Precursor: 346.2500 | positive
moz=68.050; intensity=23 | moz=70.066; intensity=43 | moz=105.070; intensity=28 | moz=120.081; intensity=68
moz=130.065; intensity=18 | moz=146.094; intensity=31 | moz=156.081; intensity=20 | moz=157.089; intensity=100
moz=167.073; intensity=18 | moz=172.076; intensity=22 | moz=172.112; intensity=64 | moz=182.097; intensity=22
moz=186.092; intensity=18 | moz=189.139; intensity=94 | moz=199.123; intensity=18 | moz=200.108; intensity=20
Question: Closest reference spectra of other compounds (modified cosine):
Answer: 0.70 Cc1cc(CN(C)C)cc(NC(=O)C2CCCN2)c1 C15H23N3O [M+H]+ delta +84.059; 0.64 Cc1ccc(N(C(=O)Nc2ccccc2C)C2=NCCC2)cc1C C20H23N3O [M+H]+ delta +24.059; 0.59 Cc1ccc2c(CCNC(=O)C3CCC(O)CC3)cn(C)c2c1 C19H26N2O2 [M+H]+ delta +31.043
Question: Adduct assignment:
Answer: [M+H]+
Question: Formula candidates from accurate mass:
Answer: C19H36ClNO2 (-2.1 ppm), C20H31N3O2 (+3.2 ppm), C13H28FN9O (+7.6 ppm); 13 CHNOPSFCl formulas within 10 ppm
Question: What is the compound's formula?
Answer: C20H31N3O2
Question: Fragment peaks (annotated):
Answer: 189.139 C12H17N2+, 172.112 C12H14N+, 157.089 C11H11N+, 120.081 C8H10N+, 70.066 C4H8N+
Question: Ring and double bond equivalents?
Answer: 7
Question: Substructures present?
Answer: amide, tertiary amine, benzene ring, pyrrolidine
Question: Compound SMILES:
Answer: Cc1cc(CN(C)C)cc(NC(=O)C2CCCN2C(=O)C(C)(C)C)c1
Question: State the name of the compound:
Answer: N-{3-[(dimethylamino)methyl]-5-methylphenyl}-1-(2,2-dimethylpropanoyl)pyrrolidine-2-carboxamide
Question: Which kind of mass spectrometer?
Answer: Bruker timsTOF Pro 2
Question: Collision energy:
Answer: 60 eV
Question: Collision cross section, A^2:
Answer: 182.5
